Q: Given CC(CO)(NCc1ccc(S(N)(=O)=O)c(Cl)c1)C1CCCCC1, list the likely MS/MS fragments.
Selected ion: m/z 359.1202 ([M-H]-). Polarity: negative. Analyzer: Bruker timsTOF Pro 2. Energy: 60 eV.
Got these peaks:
**Large [over 30%]** 77.9657 [NO2S-] 117.0450 202.9811
**Medium [5 to 30%]** 79.9814 [H2NO2S-] 118.0654 119.0600 134.0482 138.0105 [C7H5ClN-] 153.0219 159.0921 167.0027 169.0191 181.0067 216.9843 [C7H6ClN2O2S-] 223.0540 [C10H11N2O2S-] 259.0306 [C10H12ClN2O2S-]
CCS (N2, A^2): 190.0
